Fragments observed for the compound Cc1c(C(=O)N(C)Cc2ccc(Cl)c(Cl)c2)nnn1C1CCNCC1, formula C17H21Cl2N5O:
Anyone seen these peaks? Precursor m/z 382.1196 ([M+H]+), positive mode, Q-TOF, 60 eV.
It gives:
158.977   100 (C7H5Cl2+)
82.066   39 (C5H8N+)
84.081   26 (C5H10N+)
136.076   25
108.081   19
165.033   13
124.076   11
130.066   9
94.066   8
150.023   8
123.000   5 (C7H4Cl+)
Collision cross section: 183.0
